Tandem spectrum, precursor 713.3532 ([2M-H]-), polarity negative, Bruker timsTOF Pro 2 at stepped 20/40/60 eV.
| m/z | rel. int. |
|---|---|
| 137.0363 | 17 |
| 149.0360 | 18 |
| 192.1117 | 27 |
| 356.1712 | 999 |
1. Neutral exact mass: 357.1801
2. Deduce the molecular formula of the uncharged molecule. C18H23N5O3
3. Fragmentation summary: 356.1712 C18H22N5O3-
4. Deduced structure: COCc1n[nH]c(C2CN(C(=O)c3cccnc3OC)CC2C2CC2)n1
